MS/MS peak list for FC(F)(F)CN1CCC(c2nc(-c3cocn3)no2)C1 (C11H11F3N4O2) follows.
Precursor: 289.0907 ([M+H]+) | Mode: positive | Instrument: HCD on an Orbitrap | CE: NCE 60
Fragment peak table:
# MZ Abundance Annotation
152.0681 0.45 C6H9F3N+
150.0525 0.15 C6H7F3N+
110.0347 0.14 C4H4N3O+
110.0210 1.00 C3H3F3N+
80.0492 0.06 C5H6N+
69.0332 0.63
55.0540 0.06 C4H7+
41.0385 0.11 C3H5+
